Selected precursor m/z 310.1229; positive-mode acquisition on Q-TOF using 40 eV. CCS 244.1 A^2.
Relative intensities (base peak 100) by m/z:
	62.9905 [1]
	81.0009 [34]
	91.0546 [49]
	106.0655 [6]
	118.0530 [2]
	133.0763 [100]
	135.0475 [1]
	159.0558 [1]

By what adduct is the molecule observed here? [M+H]+. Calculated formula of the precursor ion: C14H20N3O3S+. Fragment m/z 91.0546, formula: C7H7+. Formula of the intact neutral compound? C14H19N3O3S. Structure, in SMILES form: Cc1ccc(-c2noc(NC(C)CCS(C)(=O)=O)n2)cc1.
